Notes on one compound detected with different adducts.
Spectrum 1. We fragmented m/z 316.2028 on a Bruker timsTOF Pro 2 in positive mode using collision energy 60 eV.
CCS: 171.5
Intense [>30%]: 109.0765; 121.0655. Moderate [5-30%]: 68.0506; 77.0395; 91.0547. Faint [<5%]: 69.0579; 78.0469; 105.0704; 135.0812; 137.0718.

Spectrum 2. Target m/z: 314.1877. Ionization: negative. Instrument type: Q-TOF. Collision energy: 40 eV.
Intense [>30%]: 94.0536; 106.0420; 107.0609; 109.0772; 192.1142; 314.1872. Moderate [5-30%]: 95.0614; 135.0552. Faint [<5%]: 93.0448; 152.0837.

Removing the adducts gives 315.1955 from 316.2028 as [M+H]+; 315.1950 from 314.1877 as [M-H]-.
- From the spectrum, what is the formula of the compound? C18H25N3O2
- Top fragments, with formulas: from the [M-H]- precursor, 192.1142 C10H14N3O-, 109.0772 C6H9N2-, 107.0609 C6H7N2-, 106.0420 C5H4N3-, 94.0536 C5H6N2-
- Any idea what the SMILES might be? COc1ccc(CC(C)(C)NC(=O)Cc2c(C)n[nH]c2C)cc1
